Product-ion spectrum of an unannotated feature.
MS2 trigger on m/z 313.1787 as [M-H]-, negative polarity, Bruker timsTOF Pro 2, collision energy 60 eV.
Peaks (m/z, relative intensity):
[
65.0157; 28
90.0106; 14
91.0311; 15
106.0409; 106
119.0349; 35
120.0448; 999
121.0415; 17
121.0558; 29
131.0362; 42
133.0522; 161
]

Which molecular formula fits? C16H22N6O. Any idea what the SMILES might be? CCn1cc(C2OCCCC2CNc2[nH]nc(C)c2C#N)cn1.
